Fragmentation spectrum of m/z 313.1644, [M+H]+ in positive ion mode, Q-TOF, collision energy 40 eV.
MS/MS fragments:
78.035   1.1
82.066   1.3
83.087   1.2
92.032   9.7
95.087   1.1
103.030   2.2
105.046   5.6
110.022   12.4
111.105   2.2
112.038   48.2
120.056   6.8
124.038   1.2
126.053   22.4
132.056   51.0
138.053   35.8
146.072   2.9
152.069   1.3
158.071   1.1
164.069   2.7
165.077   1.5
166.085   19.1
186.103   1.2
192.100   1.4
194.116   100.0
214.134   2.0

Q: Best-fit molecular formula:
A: C15H19F3N4
Q: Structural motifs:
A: tertiary amine; nitrile; pyridine; piperidine; trifluoromethyl
Q: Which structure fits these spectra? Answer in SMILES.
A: N#Cc1cccnc1NCCC1CCN(CC(F)(F)F)CC1
